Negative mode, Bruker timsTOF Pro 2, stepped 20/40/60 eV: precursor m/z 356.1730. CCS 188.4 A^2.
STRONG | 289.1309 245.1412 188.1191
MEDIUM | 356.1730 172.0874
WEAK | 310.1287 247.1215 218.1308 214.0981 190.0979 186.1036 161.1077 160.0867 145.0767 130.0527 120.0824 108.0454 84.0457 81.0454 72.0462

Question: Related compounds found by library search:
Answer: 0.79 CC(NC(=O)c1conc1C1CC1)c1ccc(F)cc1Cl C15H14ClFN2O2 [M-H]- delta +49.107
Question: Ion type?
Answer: [M-H]-
Question: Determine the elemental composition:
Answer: C18H23N5O3
Question: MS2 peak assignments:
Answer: 289.1309 C14H17N4O3-; 247.1215 C12H15N4O2-; 245.1412 C13H17N4O-; 188.1191 C11H14N3-; 172.0874 C10H10N3-
Question: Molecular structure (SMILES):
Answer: c1c(C2C(CNC(=O)c3conc3C3CC3)CCC(=O)N2C)cnn1C
